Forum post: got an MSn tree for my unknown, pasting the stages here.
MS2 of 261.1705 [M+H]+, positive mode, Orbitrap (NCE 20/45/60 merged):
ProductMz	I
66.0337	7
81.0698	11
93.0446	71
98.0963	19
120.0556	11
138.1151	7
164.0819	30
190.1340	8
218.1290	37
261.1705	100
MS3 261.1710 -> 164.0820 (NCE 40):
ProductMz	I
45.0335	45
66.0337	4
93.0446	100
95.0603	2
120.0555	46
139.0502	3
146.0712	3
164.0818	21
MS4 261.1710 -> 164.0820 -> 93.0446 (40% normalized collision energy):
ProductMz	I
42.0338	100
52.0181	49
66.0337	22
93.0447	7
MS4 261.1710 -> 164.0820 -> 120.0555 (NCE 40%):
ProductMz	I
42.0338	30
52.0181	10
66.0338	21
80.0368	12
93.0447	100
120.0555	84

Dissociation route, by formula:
C14H21N4O+ -(C6H11N)-> C8H10N3O+ -(C3H5NO)-> C5H5N2+
C14H21N4O+ -(C6H11N)-> C8H10N3O+ -(C2H4O)-> C6H6N3+
- State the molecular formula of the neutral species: C14H20N4O
- Output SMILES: O=C(c1ccnc(C)n1)N1CCN2CCCCC2C1
